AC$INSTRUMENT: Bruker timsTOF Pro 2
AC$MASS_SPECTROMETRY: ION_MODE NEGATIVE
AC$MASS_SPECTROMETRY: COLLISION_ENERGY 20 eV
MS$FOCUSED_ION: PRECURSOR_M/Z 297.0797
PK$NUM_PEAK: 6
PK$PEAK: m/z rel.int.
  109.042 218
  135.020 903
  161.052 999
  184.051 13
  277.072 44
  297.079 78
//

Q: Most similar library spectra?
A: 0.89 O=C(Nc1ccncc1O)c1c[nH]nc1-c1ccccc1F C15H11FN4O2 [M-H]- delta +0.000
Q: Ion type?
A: [M-H]-
Q: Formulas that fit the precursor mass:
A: C15H11FN4O2 (+1.3 ppm), C10H11F5N4O (+5.6 ppm), C13H10F4N4 (+9.5 ppm); 43 CHNOPSFCl formulas within 10 ppm
Q: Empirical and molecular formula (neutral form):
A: C15H11FN4O2
Q: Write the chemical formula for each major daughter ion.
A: 277.072 C15H9N4O2-, 161.052 C9H6FN2-, 135.020 C6H3N2O2-
Q: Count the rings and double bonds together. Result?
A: 12
Q: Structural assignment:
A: O=C(Nc1ncccc1O)c1c[nH]nc1-c1ccccc1F
